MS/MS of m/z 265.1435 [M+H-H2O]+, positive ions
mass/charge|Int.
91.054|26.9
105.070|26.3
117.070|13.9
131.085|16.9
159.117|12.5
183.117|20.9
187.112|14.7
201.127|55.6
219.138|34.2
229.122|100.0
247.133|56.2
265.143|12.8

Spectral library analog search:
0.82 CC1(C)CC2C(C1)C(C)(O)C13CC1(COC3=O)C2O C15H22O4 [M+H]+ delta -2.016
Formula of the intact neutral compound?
C15H22O5
Precursor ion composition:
C15H21O4+
Based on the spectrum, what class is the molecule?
Lipids and lipid-like molecules > Prenol lipids > Terpene lactones
Proposed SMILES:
C=C1C(=O)OC2C1CCC(C)C(CCC(=O)O)C2(C)O
Instrument:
Orbitrap ID-X
CE:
stepped or merged NCE 15/20/60
